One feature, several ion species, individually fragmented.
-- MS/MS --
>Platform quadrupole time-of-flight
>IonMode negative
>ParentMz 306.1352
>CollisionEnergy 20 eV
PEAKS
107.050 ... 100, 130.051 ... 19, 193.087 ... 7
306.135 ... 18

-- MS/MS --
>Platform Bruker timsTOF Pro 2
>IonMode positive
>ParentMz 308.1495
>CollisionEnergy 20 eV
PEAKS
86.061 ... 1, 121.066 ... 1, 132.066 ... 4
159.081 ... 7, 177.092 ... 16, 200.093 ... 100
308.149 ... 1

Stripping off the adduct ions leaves 307.1425 from 306.1352 as [M-H]-, 307.1422 from 308.1495 as [M+H]+.
Q: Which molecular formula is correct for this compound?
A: C16H21NO5
Q: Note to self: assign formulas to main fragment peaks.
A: from the [M+H]+ precursor, 200.093 C9H14NO4+; 177.092 C11H13O2+; 159.081 C11H11O+; 132.066 C5H10NO3+
Q: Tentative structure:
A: O(CCCC(=O)N1CCOCC1C(=O)O)c1ccccc1C
